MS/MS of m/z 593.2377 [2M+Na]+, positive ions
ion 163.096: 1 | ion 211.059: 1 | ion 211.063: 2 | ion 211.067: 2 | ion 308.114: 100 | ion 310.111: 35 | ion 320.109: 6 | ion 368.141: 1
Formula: C13H20ClN3O2
Fragments: 308.114 C13H20ClN3NaO2+
Groups: aryl chloride
Smiles: CCCOC1CCCN(c2cn[nH]c(=O)c2Cl)CC1
Instrument: Bruker timsTOF Pro 2
Collision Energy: 40 eV
Ccs: 252.3
